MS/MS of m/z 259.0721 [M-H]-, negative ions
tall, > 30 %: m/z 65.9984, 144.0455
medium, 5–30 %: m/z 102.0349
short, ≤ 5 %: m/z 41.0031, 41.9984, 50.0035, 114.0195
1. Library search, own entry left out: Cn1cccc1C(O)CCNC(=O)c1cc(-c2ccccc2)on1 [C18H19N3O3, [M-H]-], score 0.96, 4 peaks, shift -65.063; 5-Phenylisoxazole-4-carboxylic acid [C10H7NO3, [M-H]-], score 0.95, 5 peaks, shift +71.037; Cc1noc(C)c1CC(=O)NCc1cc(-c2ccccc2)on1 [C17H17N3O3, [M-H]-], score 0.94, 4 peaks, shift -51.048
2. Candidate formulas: C13H12N2O4 (-1.3 ppm), C8H13ClN6O2 (+2.0 ppm), C7H13N6O3P (+2.7 ppm), C13H18ClFS (-3.1 ppm), C14H13FN2S (+4.0 ppm); 11 CHNOPSFCl formulas within 5 ppm
3. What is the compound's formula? C13H12N2O4
4. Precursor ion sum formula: C13H11N2O4-
5. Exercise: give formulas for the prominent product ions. 144.0455 C9H6NO-; 65.9984 C3NO-; 50.0035 C3N-
6. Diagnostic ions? 41.9984 = cyanate
7. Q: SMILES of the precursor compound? CC(NC(=O)c1cc(-c2ccccc2)on1)C(=O)O
8. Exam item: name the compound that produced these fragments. (5-Phenylisoxazole-3-carbonyl)-L-alanine
9. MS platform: Orbitrap ID-X, MSn scans merged into one pseudo-MS2
10. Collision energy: stepped or merged NCE 15/20/40/60
